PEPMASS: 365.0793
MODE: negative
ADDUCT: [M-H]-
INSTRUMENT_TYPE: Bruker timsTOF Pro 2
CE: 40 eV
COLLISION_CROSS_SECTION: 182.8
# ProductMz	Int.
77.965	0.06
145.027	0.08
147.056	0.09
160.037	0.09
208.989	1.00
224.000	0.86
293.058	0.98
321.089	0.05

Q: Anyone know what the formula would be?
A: C14H17F3N2O4S
Q: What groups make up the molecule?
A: carboxylic acid, tertiary amine, sulfonamide, benzene ring, piperazine, trifluoromethyl
Q: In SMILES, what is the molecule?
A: O=C(O)CCN1CCN(S(=O)(=O)c2cccc(C(F)(F)F)c2)CC1
